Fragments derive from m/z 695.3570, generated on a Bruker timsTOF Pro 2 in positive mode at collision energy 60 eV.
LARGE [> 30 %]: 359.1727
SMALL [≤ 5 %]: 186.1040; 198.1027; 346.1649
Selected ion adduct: [2M+Na]+
MONOISOTOPIC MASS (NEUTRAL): 336.1838
What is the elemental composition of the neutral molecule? C21H24N2O2
What's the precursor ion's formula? C42H48N4NaO4+
Best-matching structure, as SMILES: c1cccc(C(=O)N(C)CCc2ccccc2)c1N(C)C(=O)C1CC1
Identified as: N-methyl-2-(N-methylcyclopropaneamido)-N-(2-phenylethyl)benzamide
